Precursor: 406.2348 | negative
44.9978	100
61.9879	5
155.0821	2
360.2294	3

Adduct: [M+HCOO]-. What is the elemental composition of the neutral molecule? C20H31N3O3. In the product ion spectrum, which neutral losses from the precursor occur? CH2O2 (formic acid from the adduct) to 360.2294. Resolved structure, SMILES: C(C)(C)C(=O)NCCNC(=O)N1CCC(Cc2ccc(OC)cc2)CC1. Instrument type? Orbitrap ID-X. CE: NCE 20.
